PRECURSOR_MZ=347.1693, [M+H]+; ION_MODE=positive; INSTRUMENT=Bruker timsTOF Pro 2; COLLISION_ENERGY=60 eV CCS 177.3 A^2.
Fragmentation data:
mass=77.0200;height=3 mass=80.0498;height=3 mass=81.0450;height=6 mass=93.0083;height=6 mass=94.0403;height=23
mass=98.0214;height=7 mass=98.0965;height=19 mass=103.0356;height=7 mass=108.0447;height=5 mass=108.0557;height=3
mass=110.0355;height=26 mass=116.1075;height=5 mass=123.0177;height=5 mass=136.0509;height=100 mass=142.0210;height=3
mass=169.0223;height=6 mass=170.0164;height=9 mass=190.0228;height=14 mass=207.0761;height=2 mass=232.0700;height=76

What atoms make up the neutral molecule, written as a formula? C15H21F3N4O2. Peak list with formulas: 232.0700 C9H9F3N3O+; 136.0509 C6H6N3O+; 94.0403 C4H4N3+. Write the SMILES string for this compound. CC1CC(C(F)(F)F)n2ncc(C(=O)N(C)C3CCCC3O)c2N1.
